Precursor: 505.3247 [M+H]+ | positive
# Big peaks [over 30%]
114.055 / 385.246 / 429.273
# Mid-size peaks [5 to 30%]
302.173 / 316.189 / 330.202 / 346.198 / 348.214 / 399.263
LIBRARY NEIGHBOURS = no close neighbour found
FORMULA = C24H40N8O4
CLASS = Organic nitrogen compounds > Organonitrogen compounds > Amines
SMILES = OCCN(CCO)c1nc(N2CCCCC2)c2nc(N(CCO)CCO)nc(N3CCCCC3)c2n1
NAME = dipyridamole
REPORTED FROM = Prangos ferulacea
INSTRUMENT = Orbitrap ID-X
COLLISION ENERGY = 60% (normalized)
